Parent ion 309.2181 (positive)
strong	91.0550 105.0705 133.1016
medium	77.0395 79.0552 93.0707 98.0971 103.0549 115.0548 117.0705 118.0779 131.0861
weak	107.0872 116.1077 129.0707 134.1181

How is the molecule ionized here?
[M+H]+
Formulas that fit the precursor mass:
C14H29FN2O4 (-1.0 ppm), C17H28N2O3 (+2.7 ppm), C15H30F2N2S (+3.4 ppm), C12H29ClN6O (+5.5 ppm), C10H25FN8O2 (+7.7 ppm); 14 CHNOPSFCl formulas within 10 ppm
Determine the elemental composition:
C17H28N2O3
Elemental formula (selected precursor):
C17H29N2O3+
Fragment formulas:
133.1016 C10H13+, 105.0705 C8H9+, 91.0550 C7H7+
Single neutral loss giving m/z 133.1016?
C7H16N2O3
Which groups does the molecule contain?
alcohol; urea; benzene ring
Which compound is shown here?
3-(1-hydroxypropan-2-yl)-3-(2-hydroxypropyl)-1-[(2,4,6-trimethylphenyl)methyl]urea
Structural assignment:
Cc1cc(C)c(CNC(=O)N(CC(C)O)C(C)CO)c(C)c1
Instrument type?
Bruker timsTOF Pro 2
Which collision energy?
60 eV
Collision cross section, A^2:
178.1
